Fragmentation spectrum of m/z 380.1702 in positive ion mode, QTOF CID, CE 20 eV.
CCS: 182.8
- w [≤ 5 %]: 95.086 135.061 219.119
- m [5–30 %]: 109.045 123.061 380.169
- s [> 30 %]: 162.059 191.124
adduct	[M+H]+
candidate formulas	C17H27F2NO4S (+0.1 ppm), C20H26FNO3S (+3.1 ppm), C12H25ClF3N5O3 (+8.2 ppm); 75 CHNOPSFCl formulas within 10 ppm
formula	C20H26FNO3S
fragments	191.124 C13H16F+; 162.059 C6H12NO2S+; 123.061 C8H8F+; 109.045 C7H6F+
groups	amide; sulfone; benzene ring; pyrrolidine; aryl fluoride
smiles	O=C(N1CC2CCS(=O)(=O)C2C1)C1(Cc2cccc(F)c2)CCCCC1
